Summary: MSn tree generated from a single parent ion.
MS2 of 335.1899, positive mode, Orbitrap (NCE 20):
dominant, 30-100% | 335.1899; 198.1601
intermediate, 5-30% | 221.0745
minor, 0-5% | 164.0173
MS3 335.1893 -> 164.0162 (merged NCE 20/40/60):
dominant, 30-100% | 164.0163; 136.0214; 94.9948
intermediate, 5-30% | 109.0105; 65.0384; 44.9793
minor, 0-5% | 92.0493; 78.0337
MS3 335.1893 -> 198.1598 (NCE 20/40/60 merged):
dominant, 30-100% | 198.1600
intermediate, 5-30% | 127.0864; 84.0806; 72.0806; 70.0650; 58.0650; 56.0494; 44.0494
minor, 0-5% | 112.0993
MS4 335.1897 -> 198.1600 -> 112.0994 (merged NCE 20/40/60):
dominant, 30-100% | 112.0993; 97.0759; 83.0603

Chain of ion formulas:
C17H27N4OS+ -(C9H21N3)-> C8H6NOS+
C17H27N4OS+ -(C7H7NS)-> C10H20N3O+ -(C4H8NO)-> C6H12N2+
Precursor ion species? [M+H]+. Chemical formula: C17H26N4OS. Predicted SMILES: CCN1CCN(CCCNC(=O)c2cc3sccc3n2C)CC1.
